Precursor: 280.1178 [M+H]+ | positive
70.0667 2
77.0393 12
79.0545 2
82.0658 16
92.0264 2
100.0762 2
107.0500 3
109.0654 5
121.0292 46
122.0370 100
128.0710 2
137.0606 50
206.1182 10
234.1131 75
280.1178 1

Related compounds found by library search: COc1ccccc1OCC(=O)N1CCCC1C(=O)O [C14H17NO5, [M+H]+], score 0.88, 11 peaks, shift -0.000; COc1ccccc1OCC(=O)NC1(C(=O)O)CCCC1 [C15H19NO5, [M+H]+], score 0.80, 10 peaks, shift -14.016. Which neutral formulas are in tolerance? C14H17NO5 (-0.5 ppm), C9H18ClN5O3 (+2.5 ppm), C9H17F4NO4 (+4.1 ppm), C11H18FNO6 (-4.6 ppm); 20 CHNOPSFCl formulas within 10 ppm. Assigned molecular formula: C14H17NO5. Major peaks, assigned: 234.1131 C13H16NO3+; 206.1182 C12H16NO2+; 137.0606 C8H9O2+; 122.0370 C7H6O2+; 121.0292 C7H5O2+; 109.0654 C7H9O+; 82.0658 C5H8N+; 77.0393 C6H5+. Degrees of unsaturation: 7. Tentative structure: COc1ccccc1OCC(=O)NC1(C(=O)O)CCC1. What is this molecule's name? 1-[2-(2-methoxyphenoxy)acetamido]cyclobutane-1-carboxylic acid. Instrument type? Bruker timsTOF Pro 2. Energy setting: stepped 20/40/60 eV. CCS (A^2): 161.3.
